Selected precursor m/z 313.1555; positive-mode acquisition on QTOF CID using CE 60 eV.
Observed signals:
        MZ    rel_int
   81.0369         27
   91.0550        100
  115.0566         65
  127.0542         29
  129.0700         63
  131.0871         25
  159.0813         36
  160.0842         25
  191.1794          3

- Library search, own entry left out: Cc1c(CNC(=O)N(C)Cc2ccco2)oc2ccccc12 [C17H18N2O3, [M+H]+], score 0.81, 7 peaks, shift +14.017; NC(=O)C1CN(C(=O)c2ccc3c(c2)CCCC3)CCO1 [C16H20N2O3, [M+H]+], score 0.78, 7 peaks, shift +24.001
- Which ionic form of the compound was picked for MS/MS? [M+H]+
- Molecular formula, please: C18H20N2O3
- SMILES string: O=C(CNC(=O)c1ccc2c(c1)CCCC2)NCc1ccco1
